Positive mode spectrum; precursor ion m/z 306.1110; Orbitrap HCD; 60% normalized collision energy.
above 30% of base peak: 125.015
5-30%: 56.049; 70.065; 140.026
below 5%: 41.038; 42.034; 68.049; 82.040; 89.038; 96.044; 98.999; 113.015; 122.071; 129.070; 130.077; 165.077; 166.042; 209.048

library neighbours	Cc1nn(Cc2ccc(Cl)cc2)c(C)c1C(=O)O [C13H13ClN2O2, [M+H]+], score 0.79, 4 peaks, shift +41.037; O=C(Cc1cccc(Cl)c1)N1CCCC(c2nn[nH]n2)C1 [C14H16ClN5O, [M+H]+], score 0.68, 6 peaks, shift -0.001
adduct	[M+H]+
formula	C14H16ClN5O
fragments	140.026 C7H7ClN+, 125.015 C7H6Cl+, 122.071 C6H8N3+, 70.065 C4H8N+, 56.049 C3H6N+
smiles	O=C(NCc1ccc(Cl)cc1)N1CC(Cn2ccnn2)C1
